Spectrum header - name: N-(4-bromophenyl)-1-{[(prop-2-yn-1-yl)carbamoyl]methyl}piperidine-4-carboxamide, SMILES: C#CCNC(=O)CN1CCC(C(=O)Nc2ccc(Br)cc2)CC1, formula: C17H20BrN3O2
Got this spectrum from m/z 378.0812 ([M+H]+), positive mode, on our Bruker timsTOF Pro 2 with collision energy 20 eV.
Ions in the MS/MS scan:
124.0758/3 (C7H10NO+)
179.1181/8 (C10H15N2O+)
207.1136/100 (C11H15N2O2+)
295.0440/13 (C13H16BrN2O+)
378.0815/39 (C17H21BrN3O2+)
CCS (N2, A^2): 191.8
